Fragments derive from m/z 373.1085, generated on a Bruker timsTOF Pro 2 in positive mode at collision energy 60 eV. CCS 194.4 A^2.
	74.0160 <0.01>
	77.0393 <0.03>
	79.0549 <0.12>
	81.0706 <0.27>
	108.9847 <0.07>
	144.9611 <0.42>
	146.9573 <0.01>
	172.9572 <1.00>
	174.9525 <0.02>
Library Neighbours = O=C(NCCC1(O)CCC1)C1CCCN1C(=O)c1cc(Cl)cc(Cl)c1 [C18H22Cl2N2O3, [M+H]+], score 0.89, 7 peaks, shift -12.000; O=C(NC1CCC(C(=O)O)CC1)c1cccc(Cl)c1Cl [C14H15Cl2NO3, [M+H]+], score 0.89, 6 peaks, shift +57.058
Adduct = [M+H]+
Formula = C17H22Cl2N2O3
Rdbe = 7
Smiles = COC1CCC(N(C)C(=O)CNC(=O)c2ccc(Cl)c(Cl)c2)CC1
